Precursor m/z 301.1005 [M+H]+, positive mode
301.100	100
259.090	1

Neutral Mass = 300.0932
Formula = C16H16N2O2S
Smiles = CCOc1ccc(-c2c(C)sc3nc(=O)cc(C)n23)cc1
Instrument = Orbitrap ID-X
Collision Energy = NCE 20
